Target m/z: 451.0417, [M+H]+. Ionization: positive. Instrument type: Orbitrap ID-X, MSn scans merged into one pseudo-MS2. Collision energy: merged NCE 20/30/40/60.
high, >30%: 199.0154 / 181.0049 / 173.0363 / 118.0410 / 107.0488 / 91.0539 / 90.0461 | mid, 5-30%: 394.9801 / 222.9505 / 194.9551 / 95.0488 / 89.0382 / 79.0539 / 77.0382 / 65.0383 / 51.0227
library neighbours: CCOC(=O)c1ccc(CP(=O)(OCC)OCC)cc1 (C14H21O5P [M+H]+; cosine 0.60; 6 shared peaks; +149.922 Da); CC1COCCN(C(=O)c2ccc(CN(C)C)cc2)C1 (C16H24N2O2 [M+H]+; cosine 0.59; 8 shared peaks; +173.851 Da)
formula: C19H20BrN2O4P
class: Benzene and substituted derivatives / Anilides
smiles: CCOP(=O)(Cc1ccc(C(=O)Nc2ccc(Br)cc2C#N)cc1)OCC
name: Ibrolipim
